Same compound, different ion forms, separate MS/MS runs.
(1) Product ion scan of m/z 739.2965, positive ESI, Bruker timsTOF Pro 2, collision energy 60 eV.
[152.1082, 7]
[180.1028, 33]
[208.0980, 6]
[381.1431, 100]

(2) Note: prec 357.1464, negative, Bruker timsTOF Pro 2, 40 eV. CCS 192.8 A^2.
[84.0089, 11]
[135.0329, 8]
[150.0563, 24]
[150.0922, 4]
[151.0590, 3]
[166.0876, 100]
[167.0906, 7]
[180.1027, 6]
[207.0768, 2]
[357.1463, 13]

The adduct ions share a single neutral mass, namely 358.1536 from 739.2965 as [2M+Na]+, 358.1537 from 357.1464 as [M-H]-.
1. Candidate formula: C19H22N2O5
2. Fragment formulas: from the [M-H]- precursor, 180.1027 C10H14NO2-; 166.0876 C9H12NO2-; 150.0563 C8H8NO2-; 135.0329 C7H5NO2-; 84.0089 C3H2NO2-
3. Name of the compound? methyl 4-(2-{1,3-dioxo-2-azaspiro[4.5]decan-2-yl}acetamido)benzoate
4. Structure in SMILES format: COC(=O)c1ccc(NC(=O)CN2C(=O)CC3(CCCCC3)C2=O)cc1
